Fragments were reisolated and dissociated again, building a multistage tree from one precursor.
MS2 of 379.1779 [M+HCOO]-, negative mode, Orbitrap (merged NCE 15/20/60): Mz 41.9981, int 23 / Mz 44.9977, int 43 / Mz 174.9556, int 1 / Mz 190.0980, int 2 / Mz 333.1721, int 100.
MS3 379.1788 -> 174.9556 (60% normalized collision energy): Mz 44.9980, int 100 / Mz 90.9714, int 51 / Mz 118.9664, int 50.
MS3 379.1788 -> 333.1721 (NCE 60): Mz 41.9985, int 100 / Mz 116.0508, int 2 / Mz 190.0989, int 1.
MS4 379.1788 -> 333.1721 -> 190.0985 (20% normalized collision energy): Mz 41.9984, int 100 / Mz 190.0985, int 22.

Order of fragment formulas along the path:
C21H23N4O3- -(CH2O2)-> C20H21N4O- -(C10H9N)-> C10H12N3O-
Deduce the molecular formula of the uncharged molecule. C20H22N4O
In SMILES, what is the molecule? c1cc(C(=O)NCCc2c[nH]c3ccccc23)cnc1NCC1CC1
